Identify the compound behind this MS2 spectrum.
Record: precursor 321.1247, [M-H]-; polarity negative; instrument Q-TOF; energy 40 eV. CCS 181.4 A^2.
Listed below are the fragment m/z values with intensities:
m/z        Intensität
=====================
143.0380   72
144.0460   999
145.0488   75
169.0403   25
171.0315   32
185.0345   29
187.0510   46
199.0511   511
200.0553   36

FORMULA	C19H18N2O3
SMILES	COc1ccc(CCNC(=O)c2c[nH]c(=O)c3ccccc23)cc1
